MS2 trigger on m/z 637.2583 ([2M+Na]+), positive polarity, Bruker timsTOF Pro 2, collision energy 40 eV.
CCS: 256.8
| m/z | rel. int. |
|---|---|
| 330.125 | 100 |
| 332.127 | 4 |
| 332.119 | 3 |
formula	C15H21N3O2S
